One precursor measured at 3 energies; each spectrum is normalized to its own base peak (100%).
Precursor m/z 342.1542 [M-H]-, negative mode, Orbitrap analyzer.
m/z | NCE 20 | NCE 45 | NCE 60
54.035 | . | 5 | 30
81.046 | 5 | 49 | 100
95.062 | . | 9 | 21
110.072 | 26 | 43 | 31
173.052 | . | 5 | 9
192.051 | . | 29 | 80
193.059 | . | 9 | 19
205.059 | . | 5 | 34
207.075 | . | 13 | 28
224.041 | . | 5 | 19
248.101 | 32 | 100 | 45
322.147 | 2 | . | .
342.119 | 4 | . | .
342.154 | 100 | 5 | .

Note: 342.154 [C18H18F2N5-] is the top peak at low CE, replaced by 81.046 [C4H5N2-] once the energy is high.
Formula: C18H19F2N5
Smiles: Cc1cn[nH]c1CNC1CCc2nc(-c3ccc(F)cc3F)cn2C1
